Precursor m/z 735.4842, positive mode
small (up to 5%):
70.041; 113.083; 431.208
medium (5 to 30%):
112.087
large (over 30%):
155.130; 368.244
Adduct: [2M+H]+
Formula: C21H29N5O
Smiles: CC(C)n1cnnc1CN(C)C(=O)NC1C2CCC1Cc1ccccc1C2
Instrument: Bruker timsTOF Pro 2
Collision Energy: 20/40/60 eV combined
Ccs: 270.6
